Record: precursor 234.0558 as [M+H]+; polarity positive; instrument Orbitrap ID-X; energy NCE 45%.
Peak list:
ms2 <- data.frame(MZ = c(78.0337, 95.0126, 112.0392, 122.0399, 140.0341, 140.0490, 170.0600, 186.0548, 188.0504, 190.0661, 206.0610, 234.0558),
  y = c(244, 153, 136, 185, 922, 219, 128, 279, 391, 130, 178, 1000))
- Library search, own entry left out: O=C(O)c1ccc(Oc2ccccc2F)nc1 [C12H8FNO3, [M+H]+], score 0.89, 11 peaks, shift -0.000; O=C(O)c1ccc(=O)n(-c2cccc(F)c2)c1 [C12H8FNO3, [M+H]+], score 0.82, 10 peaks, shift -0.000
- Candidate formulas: C9H13Cl2N3 (-0.6 ppm), C12H8FNO3 (-1.3 ppm), C6H9FN5O2P (+3.2 ppm), C5H14ClFN3O2P (-4.7 ppm); 9 CHNOPSFCl formulas within 5 ppm
- Which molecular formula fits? C12H8FNO3
- Note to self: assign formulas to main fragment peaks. 188.0504 C11H7FNO+, 186.0548 C11H8NO2+, 140.0341 C6H6NO3+
- Which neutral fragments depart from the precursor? CH2O2 (formic acid (or H2O + CO)) to 188.0504
- Translate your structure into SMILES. Fc1ccccc1-n1cc(C(=O)O)ccc1=O
